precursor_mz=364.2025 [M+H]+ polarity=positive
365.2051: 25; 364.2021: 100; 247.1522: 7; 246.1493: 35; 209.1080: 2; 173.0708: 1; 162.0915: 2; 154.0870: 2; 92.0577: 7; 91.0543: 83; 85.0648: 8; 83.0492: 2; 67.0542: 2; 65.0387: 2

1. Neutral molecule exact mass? 363.1947
2. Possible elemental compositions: C22H25N3O2 (+1.5 ppm), C19H29ClF3N (+3.2 ppm), C16H27F2N3O4 (-4.8 ppm), C15H30FN5S2 (+7.0 ppm), C19H26F5N (-9.1 ppm); 43 CHNOPSFCl formulas within 10 ppm
3. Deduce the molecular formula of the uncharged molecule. C22H25N3O2
4. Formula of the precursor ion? C22H26N3O2+
5. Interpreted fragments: 246.1493 C15H20NO2+, 91.0543 C7H7+, 85.0648 C5H9O+
6. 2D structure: O=C(CCn1cnc2ccccc21)N(Cc1ccccc1)CC1CCCO1
7. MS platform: Bruker timsTOF Pro 2
8. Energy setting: stepped 20/40/60 eV
9. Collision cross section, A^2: 184.0
